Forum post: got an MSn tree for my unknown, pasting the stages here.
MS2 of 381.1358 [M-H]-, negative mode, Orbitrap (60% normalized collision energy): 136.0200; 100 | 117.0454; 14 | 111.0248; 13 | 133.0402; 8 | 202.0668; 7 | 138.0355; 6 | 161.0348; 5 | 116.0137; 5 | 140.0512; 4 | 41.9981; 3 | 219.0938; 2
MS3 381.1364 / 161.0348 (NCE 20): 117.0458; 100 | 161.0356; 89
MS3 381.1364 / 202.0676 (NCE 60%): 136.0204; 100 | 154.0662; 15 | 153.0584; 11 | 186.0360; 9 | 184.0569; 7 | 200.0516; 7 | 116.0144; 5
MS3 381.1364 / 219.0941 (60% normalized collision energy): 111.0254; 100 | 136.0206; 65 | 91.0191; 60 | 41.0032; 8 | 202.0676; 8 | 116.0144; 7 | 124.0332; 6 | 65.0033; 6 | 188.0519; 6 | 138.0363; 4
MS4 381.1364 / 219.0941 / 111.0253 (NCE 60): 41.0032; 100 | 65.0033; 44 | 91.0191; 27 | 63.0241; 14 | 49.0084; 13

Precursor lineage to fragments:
C20H18FN4O3-, minus C12H13FN2O gives C8H5N2O2-
C20H18FN4O3-, minus C8H9N3O2 gives C12H9FNO-
C20H18FN4O3-, minus C8H6N2O2 gives C12H12FN2O-
formula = C20H19FN4O3
smiles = O=C(NCC(=O)N1CCC(c2noc3cc(F)ccc23)CC1)c1cccnc1
